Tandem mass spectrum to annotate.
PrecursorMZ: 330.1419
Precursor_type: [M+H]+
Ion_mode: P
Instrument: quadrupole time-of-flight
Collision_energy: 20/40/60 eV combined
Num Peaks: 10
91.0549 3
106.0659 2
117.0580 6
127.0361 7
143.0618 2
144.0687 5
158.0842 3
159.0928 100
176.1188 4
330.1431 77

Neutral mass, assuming [M+H]+: 330.1419 - 1.0073 = 329.1346 Da.
How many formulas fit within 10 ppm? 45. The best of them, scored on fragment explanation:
C13H15N9O2 -0.8 ppm, 100%
C18H17F2N3O +2.0 ppm, 100%
C11H14F3N9 +6.7 ppm, 100%
Both C18H17F2N3O and C13H15N9O2 annotate the same product ions, yet the formula is C18H17F2N3O (+2.0 ppm, RDBE 11).
Formulas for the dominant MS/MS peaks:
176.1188 C10H14N3+, loss of C8H4F2O
144.0687 C9H8N2+, loss of C9H10F2NO
127.0361 C7H5F2+, loss of C11H13N3O
Cleaved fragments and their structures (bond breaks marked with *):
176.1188 *NCc1nc2cccc(C)c2n1C
144.0687 *c1nc2cccc(C)c2n1C
127.0361 *Cc1c(F)cccc1F
Identified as 2-(2,6-difluorophenyl)-N-[(1,7-dimethyl-1H-1,3-benzodiazol-2-yl)methyl]acetamide (C18H17F2N3O); SMILES: Cc1cccc2nc(CNC(=O)Cc3c(F)cccc3F)n(C)c12
